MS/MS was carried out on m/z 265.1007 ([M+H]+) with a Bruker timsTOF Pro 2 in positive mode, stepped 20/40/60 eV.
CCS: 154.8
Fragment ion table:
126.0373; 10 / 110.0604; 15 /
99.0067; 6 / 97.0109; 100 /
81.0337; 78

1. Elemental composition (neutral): C13H16N2O2S
2. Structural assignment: CCNC(=O)N(Cc1ccco1)Cc1cccs1
